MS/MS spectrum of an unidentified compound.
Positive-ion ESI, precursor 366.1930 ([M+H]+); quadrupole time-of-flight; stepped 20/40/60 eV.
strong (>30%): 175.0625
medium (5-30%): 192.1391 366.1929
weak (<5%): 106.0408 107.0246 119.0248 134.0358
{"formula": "C20H23N5O2", "smiles": "COc1cccc(CC2CCCN2C(=O)Nc2ccc3nc(C)nn3c2)c1", "name": "2-[(3-methoxyphenyl)methyl]-N-{2-methyl-[1,2,4]triazolo[1,5-a]pyridin-6-yl}pyrrolidine-1-carboxamide"}
